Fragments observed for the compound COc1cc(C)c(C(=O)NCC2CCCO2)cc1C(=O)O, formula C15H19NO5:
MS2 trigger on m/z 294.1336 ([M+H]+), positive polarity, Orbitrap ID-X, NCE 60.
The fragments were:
65.039; 2 [C5H5+] / 77.039; 4 [C6H5+] / 79.054; 5 / 81.070; 3 / 91.054; 27 [C7H7+] / 93.033; 11 [C6H5O+] / 94.041; 2 [C6H6O+] / 95.049; 31 [C6H7O+] / 105.033; 100 [C7H5O+] / 109.065; 13 [C7H9O+] / 117.033; 5 [C8H5O+] / 122.036; 5 [C7H6O2+] / 133.028; 24 [C8H5O2+] / 137.060; 13 [C8H9O2+] / 147.044; 4 [C9H7O2+] / 150.031; 12 [C8H6O3+] / 151.039; 18 [C8H7O3+] / 165.054; 30 [C9H9O3+] / 179.034; 54 [C9H7O4+] / 193.049; 75 [C10H9O4+]
